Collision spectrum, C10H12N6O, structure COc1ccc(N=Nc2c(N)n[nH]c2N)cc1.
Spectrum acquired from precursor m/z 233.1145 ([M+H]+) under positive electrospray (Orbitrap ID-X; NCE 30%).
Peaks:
70.0398  18%; 95.0490  14%; 99.0664  15%; 119.0491  9%; 122.0600  52%; 123.0678  76%; 125.0595  45%; 132.0682  13%; 135.0553  100%; 136.0757  13%; 148.0631  24%; 161.0710  9%; 174.0665  37%; 216.0886  86%; 233.1152  89%
